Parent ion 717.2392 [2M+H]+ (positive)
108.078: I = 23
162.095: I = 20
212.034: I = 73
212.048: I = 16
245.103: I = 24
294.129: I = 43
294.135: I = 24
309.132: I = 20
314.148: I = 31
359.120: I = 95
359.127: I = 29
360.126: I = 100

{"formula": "C16H20F2N2O3S", "smiles": "Cc1cc(S(N)(=O)=O)cc(C(=O)N2CCC3(C)C(C2)C3(F)F)c1C", "instrument": "Bruker timsTOF Pro 2", "collision_energy": "stepped 20/40/60 eV", "ccs": "236.3"}
